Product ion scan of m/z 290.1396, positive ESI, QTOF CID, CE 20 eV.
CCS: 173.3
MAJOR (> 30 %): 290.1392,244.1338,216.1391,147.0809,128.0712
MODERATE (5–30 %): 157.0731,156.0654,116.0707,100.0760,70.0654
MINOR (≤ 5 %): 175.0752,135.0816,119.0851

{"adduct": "[M+H]+", "formula": "C16H19NO4", "smiles": "O=C(O)C1CCCN1C(=O)COc1ccc2c(c1)CCC2"}
